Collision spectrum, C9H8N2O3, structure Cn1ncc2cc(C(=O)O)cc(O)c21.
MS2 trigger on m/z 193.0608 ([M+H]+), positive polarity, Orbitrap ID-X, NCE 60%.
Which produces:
| 134.0471 | 100 | C7H6N2O+
| 104.0491 | 63 |
| 95.0488 | 55 |
| 105.0443 | 48 | C6H5N2+
| 65.0383 | 48 |
| 147.0549 | 45 | C8H7N2O+
| 94.0648 | 41 |
| 106.0522 | 39 | C6H6N2+
| 92.0491 | 36 |
| 119.0600 | 33 | C7H7N2+
| 148.0628 | 32 | C8H8N2O+
| 79.0413 | 31 |
| 104.0365 | 28 | C6H4N2+
| 161.0342 | 25 | C8H5N2O2+
| 107.0362 | 22 |
| 77.0382 | 21 | C6H5+
